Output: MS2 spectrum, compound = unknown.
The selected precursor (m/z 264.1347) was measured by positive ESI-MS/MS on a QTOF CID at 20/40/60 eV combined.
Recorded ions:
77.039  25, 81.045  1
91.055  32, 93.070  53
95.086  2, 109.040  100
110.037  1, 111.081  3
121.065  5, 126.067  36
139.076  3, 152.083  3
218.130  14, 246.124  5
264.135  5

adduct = [M+H]+
formula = C13H17N3O3
smiles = C1(C(=O)O)CC2CC(NC(=O)c3n[nH]cc3C)C2C1
